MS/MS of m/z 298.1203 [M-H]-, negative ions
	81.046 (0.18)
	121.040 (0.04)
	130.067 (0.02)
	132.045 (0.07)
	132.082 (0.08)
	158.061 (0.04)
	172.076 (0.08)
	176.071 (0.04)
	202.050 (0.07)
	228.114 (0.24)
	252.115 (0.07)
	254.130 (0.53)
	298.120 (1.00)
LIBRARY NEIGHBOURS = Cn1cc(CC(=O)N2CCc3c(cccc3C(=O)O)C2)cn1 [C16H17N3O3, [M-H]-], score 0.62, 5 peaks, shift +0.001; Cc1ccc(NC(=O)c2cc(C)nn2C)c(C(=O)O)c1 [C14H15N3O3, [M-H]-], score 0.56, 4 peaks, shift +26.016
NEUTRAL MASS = 299.1270
CANDIDATE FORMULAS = C9H23ClN5O2P (-0.7 ppm), C16H17N3O3 (+2.0 ppm), C10H18N7O2P (+5.4 ppm), C14H14FN7 (-6.3 ppm); 31 CHNOPSFCl formulas within 10 ppm
FORMULA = C16H17N3O3
PRECURSOR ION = C16H16N3O3-
FRAGMENTS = 254.130 C15H16N3O-, 228.114 C13H14N3O-, 81.046 C4H5N2-
SMILES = N(C(=O)Cn1cc(C)cn1)c1ccc(C2CC2C(=O)O)cc1
NAME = rac-(1R,2R)-2-{4-[2-(4-methyl-1H-pyrazol-1-yl)acetamido]phenyl}cyclopropane-1-carboxylic acid
INSTRUMENT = Bruker timsTOF Pro 2
COLLISION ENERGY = 20/40/60 eV combined
CCS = 181.4
